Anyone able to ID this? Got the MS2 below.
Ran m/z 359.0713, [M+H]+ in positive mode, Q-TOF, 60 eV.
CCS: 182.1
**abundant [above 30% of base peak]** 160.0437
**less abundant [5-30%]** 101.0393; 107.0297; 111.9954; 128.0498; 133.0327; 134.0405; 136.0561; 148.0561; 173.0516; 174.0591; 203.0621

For [M+H]+ the neutral molecule weighs 359.0713 - 1.0073 = 358.0640.
Of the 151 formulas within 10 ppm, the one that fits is C17H12ClFN4O2 (+2.1 ppm, RDBE 13).
How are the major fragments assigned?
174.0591 C10H7FN2+, loss of C7H6ClN2O2
173.0516 C10H6FN2+, loss of C7H7ClN2O2
160.0437 C9H5FN2+, loss of C8H8ClN2O2
111.9954 C5H3ClN+, loss of C12H10FN3O2
Matched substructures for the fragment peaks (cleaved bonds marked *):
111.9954 *c1ccc(Cl)cn1
Final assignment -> N-(5-chloropyridin-2-yl)-1-(2-fluorophenyl)-6-methyl-4-oxo-1,4-dihydropyridazine-3-carboxamide, C17H12ClFN4O2, c1(=O)cc(C)n(-c2ccccc2F)nc1C(=O)Nc1ccc(Cl)cn1
